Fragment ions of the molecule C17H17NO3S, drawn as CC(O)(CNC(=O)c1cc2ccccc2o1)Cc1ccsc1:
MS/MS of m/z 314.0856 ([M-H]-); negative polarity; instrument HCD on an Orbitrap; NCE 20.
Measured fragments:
314.085,34 <C17H16NO3S->
296.073,3 <C17H14NO2S->
216.065,100 <C12H10NO3->
196.043,9 <C9H10NO2S->
117.034,4 <C8H5O->
98.024,18 <C4H4NO2->
41.998,13 <CNO->
